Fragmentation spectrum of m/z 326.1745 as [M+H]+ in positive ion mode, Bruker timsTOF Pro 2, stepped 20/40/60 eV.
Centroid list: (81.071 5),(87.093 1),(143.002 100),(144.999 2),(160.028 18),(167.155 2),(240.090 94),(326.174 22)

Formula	C15H24ClN5O
Smiles	Cn1cc(Cl)c(C(=O)NC2CCC(N3CCNCC3)CC2)n1
